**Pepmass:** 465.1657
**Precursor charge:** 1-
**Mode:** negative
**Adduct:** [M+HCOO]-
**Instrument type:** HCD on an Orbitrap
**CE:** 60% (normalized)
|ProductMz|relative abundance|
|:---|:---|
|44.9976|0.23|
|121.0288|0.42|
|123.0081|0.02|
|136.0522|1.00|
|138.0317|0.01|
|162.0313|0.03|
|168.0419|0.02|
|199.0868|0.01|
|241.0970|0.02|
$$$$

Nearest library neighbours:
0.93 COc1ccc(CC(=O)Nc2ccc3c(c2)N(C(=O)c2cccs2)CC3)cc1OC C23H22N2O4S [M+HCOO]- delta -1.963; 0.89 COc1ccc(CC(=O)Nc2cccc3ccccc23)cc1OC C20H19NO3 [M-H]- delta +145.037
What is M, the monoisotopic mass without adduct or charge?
420.1685
Give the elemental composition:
C24H24N2O5
Label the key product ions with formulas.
136.0522 C8H8O2-, 121.0288 C7H5O2-
SMILES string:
COc1ccc(CC(=O)Nc2ccc3c(c2)CN(C(=O)c2ccco2)CC3)cc1OC
